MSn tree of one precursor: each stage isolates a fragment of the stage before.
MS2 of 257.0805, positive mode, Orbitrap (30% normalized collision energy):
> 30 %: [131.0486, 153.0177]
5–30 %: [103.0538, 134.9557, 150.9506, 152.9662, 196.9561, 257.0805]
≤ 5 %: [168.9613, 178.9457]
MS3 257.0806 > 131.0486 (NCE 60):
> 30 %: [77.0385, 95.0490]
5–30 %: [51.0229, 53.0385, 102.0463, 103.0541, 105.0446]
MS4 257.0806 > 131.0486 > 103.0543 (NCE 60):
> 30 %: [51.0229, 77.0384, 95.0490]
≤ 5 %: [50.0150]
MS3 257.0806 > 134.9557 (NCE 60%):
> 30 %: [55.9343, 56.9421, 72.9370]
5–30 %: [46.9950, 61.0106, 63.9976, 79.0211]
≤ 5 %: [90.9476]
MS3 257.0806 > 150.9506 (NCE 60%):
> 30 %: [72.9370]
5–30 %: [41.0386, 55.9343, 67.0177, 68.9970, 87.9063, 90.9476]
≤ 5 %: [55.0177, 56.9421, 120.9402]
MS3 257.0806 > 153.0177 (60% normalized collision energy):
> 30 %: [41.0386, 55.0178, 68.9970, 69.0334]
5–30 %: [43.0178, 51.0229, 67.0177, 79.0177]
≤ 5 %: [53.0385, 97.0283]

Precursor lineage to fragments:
C15H13O4+ -(C6H6O3)-> C9H7O+ -(CO)-> C8H7+
C15H13O4+ -(C8H8)-> C7H5O4+
- Which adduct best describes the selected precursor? [M+H]+
- Molecular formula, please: C15H12O4
- What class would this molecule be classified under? Phenylpropanoids and polyketides / Linear 1,3-diarylpropanoids
- Which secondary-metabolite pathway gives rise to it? Shikimates and Phenylpropanoids; Flavonoids
- Any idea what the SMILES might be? O=C(C=Cc1ccccc1)c1c(O)cc(O)cc1O
- What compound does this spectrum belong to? Pinocembrin chalcone
